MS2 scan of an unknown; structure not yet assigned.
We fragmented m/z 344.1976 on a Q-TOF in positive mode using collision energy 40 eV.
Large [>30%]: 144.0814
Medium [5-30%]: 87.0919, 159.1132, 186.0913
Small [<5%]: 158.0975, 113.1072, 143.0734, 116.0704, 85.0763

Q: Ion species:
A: [M+H]+
Q: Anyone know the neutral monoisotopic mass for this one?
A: 343.1896
Q: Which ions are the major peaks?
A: 159.1132 C7H15N2O2+, 144.0814 C10H10N+, 87.0919 C4H11N2+
Q: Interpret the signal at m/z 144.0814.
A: C10H10N+
Q: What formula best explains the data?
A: C19H25N3O3
Q: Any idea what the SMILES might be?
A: Cc1ccc2[nH]cc(CCC(=O)N3CCN(C(=O)C(C)O)CC3)c2c1
Q: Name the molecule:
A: 2-hydroxy-1-{4-[3-(5-methyl-1H-indol-3-yl)propanoyl]piperazin-1-yl}propan-1-one
